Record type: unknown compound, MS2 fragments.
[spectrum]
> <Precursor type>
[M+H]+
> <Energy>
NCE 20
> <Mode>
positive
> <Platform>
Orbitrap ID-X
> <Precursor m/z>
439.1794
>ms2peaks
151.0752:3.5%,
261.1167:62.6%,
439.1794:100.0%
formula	C23H26N4O3S
smiles	COc1ccc(CC(=O)N2CCN(c3ccc(-c4nc(C)cs4)cn3)CC2)cc1OC
name	2-(3,4-DIMETHOXYPHENYL)-1-{4-[5-(4-METHYL-1,3-THIAZOL-2-YL)PYRIDIN-2-YL]PIPERAZIN-1-YL}ETHAN-1-ONE
